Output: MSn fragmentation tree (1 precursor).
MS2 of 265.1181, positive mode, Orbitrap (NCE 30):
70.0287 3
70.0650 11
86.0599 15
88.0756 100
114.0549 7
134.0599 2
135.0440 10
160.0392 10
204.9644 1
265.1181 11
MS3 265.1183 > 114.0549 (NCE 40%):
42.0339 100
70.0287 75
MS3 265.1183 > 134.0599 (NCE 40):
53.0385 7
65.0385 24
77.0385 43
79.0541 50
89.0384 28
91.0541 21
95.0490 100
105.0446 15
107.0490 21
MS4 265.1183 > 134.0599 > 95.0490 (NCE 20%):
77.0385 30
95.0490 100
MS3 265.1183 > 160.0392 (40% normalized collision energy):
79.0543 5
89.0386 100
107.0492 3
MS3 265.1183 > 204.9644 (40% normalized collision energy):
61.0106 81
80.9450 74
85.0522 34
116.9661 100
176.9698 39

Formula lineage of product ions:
C13H17N2O4+ -(C8H9NO2)-> C5H8NO2+
C13H17N2O4+ -(C5H9NO3)-> C8H8NO+ -(C2HN)-> C6H7O+
C13H17N2O4+ -(C4H11NO2)-> C9H6NO2+
{"adduct": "[M+H]+", "formula": "C13H16N2O4", "smiles": "O=C(O)c1cccc(CNC(=O)N2CCOCC2)c1"}
